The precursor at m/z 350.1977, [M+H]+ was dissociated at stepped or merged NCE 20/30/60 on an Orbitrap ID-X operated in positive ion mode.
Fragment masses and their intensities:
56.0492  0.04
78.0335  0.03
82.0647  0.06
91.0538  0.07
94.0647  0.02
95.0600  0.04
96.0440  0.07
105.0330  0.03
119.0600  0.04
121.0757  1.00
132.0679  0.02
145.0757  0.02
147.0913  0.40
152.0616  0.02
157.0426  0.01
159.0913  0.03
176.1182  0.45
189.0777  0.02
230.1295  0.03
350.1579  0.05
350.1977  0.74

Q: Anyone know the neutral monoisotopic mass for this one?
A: 349.1903
Q: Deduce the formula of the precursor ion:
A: C20H24N5O+
Q: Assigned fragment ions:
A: 176.1182 C10H14N3+; 147.0913 C9H11N2+; 121.0757 C7H9N2+
Q: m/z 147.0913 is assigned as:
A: C9H11N2+
Q: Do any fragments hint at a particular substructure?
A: 91.0538 = benzyl/tropylium
Q: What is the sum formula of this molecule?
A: C20H23N5O
Q: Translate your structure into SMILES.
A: O=C(CN1CCN(c2ccccn2)CC1)N1N=CCC1c1ccccc1
